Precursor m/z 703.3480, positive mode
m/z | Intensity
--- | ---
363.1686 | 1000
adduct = [2M+Na]+
formula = C20H24N2O3
rdbe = 10
instrument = Bruker timsTOF Pro 2
collision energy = stepped 20/40/60 eV
ccs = 278.1
